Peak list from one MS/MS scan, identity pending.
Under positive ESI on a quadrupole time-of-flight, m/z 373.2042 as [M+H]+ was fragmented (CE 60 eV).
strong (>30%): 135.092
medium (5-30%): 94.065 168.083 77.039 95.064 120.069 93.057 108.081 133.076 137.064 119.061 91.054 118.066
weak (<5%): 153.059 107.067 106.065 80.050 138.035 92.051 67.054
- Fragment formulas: 168.083 C9H11FNO+, 120.069 C7H8N2+, 108.081 C7H10N+, 94.065 C6H8N+, 77.039 C6H5+
- Give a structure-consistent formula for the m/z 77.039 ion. C6H5+
- Neutral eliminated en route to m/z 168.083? C11H15N3O
- Candidate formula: C20H25FN4O2
- Index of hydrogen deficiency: 10
- What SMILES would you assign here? COc1cc(N2CCN(C(=O)C3CCc4cnn(C)c4C3)CC2)ccc1F
